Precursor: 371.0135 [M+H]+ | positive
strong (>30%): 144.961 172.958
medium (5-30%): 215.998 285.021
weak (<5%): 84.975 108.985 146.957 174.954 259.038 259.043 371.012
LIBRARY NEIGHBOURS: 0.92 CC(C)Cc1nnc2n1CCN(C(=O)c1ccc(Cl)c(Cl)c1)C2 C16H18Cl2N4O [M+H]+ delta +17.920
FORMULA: C14H12Cl2N4O2S
PRECURSOR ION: C14H13Cl2N4O2S+
SMILES: O=C(c1cc(Cl)cc(Cl)c1)N1CCN(C(=O)c2cnns2)CC1
INSTRUMENT: Bruker timsTOF Pro 2
COLLISION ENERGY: 20/40/60 eV combined
CCS: 188.2
